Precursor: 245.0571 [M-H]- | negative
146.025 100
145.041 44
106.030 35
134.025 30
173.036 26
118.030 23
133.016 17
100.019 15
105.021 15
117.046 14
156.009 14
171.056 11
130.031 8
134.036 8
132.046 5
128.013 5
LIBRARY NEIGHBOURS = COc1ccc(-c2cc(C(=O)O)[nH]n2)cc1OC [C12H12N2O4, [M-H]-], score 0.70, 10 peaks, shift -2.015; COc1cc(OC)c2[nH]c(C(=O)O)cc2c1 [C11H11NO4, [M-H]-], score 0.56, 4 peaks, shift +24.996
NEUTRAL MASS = 246.0641
FORMULA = C12H10N2O4
PRECURSOR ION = C12H9N2O4-
FRAGMENTS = 173.036 C9H5N2O2-; 156.009 C9H2NO2-; 145.041 C8H5N2O-
RDBE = 9
GROUPS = carboxylic acid, benzene ring, pyrazole
SMILES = O=C(O)c1cc(-c2ccc3c(c2)OCCO3)[nH]n1
NAME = 5-(2,3-dihydro-1,4-benzodioxin-6-yl)-1H-pyrazole-3-carboxylic acid
INSTRUMENT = Bruker timsTOF Pro 2
COLLISION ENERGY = 40 eV
CCS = 158.1
